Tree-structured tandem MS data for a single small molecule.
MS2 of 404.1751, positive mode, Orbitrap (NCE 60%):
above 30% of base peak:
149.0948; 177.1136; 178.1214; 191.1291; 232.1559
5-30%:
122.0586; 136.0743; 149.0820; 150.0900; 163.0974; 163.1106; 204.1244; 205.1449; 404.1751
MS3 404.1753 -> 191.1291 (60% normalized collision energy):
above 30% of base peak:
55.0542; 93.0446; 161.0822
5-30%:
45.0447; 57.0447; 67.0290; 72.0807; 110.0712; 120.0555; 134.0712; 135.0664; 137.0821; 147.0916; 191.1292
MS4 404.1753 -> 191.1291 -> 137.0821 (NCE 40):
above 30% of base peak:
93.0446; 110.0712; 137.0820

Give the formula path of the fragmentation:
C19H26N5O3S+ -(C9H11NO3S)-> C10H15N4+ -(C4H6)-> C6H9N4+
Adduct	[M+H]+
Formula	C19H25N5O3S
Smiles	CCC1CN2C=NC(N3CCN(S(=O)(=O)c4cccc(OC)c4)CC3)=CC2=N1
Name	1-{2-ETHYL-2H,3H-IMIDAZO[1,2-C]PYRIMIDIN-7-YL}-4-(3-METHOXYBENZENESULFONYL)PIPERAZINE
